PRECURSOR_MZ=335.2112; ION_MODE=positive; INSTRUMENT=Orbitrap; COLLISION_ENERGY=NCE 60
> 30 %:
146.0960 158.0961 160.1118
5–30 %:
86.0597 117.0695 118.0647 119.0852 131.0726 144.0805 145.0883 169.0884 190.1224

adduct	[M+H]+
formula	C22H26N2O
smiles	Cc1c(C)n(CC(O)CN2CCc3ccccc3C2)c2ccccc12
